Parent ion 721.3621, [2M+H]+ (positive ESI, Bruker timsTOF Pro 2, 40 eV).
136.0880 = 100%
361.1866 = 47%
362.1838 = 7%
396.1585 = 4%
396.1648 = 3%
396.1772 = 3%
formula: C19H22F2N4O
rdbe: 10
smiles: C1CNC(C(=O)N2CCC(c3ccc(F)cc3F)CC2)c2cnn(C)c21
name: 4-(2,4-difluorophenyl)-1-{1-methyl-1H,4H,5H,6H,7H-pyrazolo[4,3-c]pyridine-4-carbonyl}piperidine
